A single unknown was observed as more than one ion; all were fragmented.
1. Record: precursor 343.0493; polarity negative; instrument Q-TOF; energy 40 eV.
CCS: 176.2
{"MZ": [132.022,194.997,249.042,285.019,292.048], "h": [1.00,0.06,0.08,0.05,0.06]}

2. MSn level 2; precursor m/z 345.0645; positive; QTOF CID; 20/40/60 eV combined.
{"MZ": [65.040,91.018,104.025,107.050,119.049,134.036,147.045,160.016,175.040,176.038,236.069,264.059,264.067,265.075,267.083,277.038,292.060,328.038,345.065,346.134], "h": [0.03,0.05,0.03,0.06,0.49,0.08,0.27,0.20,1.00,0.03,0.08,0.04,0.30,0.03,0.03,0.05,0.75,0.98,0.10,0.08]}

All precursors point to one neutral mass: 344.0566 from 343.0493 as [M-H]-, 344.0572 from 345.0645 as [M+H]+.
Give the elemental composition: C17H13ClN2O4. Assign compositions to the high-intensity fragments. from the [M-H]- precursor, 292.048 C16H8N2O4-, 285.019 C15H8ClNO3-, 194.997 C8H4ClN2O2-. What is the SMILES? COc1ccc2occ(C(=O)Nc3cc(C(N)=O)ccc3Cl)c2c1. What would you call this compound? N-(5-carbamoyl-2-chlorophenyl)-5-methoxy-1-benzofuran-3-carboxamide.
